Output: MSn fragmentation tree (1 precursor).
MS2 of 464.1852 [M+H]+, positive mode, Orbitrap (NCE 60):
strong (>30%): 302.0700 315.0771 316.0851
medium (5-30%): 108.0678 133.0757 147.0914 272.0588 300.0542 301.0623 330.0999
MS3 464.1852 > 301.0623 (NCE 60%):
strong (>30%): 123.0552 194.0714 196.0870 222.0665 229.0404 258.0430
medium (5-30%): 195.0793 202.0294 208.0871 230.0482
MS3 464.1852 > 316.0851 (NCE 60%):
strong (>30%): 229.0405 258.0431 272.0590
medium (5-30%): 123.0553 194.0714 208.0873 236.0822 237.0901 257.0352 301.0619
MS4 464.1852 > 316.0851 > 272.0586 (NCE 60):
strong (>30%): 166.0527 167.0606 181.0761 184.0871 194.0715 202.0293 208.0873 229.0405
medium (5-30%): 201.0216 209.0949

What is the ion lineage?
C25H27ClN5O2+ -(C10H15N2)-> C15H12ClN3O2+
C25H27ClN5O2+ -(C9H12N2)-> C16H15ClN3O2+ -(C2H4O)-> C14H11ClN3O+
FORMULA	C25H26ClN5O2
CLASS	Organoheterocyclic compounds > Azoles > Imidazoles
SMILES	COc1cc(OC)c(-c2cn3ccc(N4CCC(NCc5ccncc5)C4)cc3n2)cc1Cl
